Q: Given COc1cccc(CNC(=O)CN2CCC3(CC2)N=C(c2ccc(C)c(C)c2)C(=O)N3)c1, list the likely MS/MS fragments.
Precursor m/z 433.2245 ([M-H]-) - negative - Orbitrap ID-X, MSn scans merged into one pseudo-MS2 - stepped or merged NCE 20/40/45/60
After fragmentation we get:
41.9983(30)
68.0503(6)
120.0455(12)
122.0611(7)
148.0403(19)
164.0712(6)
178.0748(4)
193.0981(44)
199.0877(10)
205.0978(20)
212.0954(19)
213.1030(39)
219.1134(13)
227.1185(13)
240.1140(30)
433.2242(100)
